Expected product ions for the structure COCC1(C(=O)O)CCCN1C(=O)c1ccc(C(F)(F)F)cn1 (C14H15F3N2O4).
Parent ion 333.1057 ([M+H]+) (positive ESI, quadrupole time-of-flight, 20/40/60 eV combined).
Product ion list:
medium (5–30 %):
174.017 [C7H3F3NO+]; 126.016; 98.061 [C5H8NO+]; 333.107 [C14H16F3N2O4+]; 227.080 [C11H10F3N2+]
strong (> 30 %):
146.022 [C6H3F3N+]; 301.081 [C13H12F3N2O3+]; 287.101 [C13H14F3N2O2+]
